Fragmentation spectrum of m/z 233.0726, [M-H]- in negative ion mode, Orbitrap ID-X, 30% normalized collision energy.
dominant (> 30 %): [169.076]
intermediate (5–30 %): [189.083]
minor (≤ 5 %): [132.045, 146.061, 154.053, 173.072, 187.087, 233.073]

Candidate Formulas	C9H15ClF4 (+0.2 ppm), C15H10N2O (+2.4 ppm), C12H11FN2O2 (-2.5 ppm), C7H11F5N2O (+3.1 ppm), C13H15O2P (-4.7 ppm); 6 CHNOPSFCl formulas within 5 ppm
Formula	C12H11FN2O2
Precursor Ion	C12H10FN2O2-
Fragments	189.083 C11H10FN2-, 173.072 C10H9N2O-, 169.076 C11H9N2-
Neutral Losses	CO2 (carbon dioxide) to 189.083
Rdbe	8
Smiles	Cc1cc(C)n(-c2ccc(C(=O)O)cc2F)n1
